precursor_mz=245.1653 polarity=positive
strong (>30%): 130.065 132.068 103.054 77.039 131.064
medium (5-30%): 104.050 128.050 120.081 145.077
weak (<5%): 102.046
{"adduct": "[M+H]+", "neutral_mass": "244.1576", "candidate_formulas": "C15H20N2O (+1.9 ppm), C12H21FN2O2 (-2.8 ppm), C14H25ClO (-5.6 ppm), C8H17FN8 (+8.2 ppm); 6 CHNOPSFCl formulas within 10 ppm", "formula": "C15H20N2O", "diagnostic_ions": "77.039 = phenyl", "smiles": "Cc1[nH]c2ccccc2c1NC(=O)CC(C)(C)C", "instrument": "Bruker timsTOF Pro 2", "collision_energy": "60 eV", "ccs": "159.4"}
